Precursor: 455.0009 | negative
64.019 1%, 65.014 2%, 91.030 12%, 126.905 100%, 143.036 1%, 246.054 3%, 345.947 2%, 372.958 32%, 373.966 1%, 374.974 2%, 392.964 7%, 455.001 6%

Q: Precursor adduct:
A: [M-H]-
Q: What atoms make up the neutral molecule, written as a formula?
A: C16H14FIN4O3
Q: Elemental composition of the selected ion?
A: C16H13FIN4O3-
Q: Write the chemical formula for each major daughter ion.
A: 392.964 C14H7FIN4O-; 372.958 C14H6IN4O-; 126.905 I-
Q: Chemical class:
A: Organoheterocyclic compounds > Imidazopyridines
Q: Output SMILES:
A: O=C(NOCCO)c1ccc2cncn2c1Nc1ccc(I)cc1F
Q: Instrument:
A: Orbitrap ID-X, MSn scans merged into one pseudo-MS2
Q: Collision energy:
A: stepped or merged NCE 20/30/40/60
